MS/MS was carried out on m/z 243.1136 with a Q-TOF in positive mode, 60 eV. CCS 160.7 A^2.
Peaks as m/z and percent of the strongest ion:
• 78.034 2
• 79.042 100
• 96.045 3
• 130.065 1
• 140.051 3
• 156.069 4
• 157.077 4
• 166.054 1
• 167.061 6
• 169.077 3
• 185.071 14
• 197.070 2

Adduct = [M+H]+
Neutral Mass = 242.1055
Precursor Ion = C14H15N2O2+
Formula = C14H14N2O2
Groups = amide, benzene ring, pyridine
Smiles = CCOc1ccccc1NC(=O)c1ccncc1
Name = N-(2-ethoxyphenyl)pyridine-4-carboxamide
